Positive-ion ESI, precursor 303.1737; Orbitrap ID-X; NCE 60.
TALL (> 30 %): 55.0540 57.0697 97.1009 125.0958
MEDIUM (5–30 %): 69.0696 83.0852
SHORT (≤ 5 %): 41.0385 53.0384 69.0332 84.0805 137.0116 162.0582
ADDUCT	[M+H]+
FORMULA	C14H26N2O3S
SMILES	CC1(C)C(C(=O)NCC2CCN(S(C)(=O)=O)C2)C1(C)C
